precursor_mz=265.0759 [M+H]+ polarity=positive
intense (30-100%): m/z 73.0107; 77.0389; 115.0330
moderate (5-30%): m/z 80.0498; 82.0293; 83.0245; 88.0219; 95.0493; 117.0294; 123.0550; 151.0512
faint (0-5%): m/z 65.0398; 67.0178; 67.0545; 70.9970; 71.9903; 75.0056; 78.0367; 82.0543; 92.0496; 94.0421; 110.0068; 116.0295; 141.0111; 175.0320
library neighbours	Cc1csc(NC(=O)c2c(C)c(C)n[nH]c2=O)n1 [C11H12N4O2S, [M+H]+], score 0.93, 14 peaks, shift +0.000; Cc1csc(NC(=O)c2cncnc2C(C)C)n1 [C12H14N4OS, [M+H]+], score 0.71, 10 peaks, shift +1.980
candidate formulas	C11H9F5N2 (+0.1 ppm), C11H12N4O2S (+2.0 ppm), C10H17ClN2O2S (-4.9 ppm); 28 CHNOPSFCl formulas within 10 ppm
formula	C11H12N4O2S
smiles	Cc1cnc(NC(=O)c2c(C)c(C)n[nH]c2=O)s1
name	5,6-dimethyl-N-(5-methyl-1,3-thiazol-2-yl)-3-oxo-2,3-dihydropyridazine-4-carboxamide
instrument	Bruker timsTOF Pro 2
collision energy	60 eV
ccs	153.5
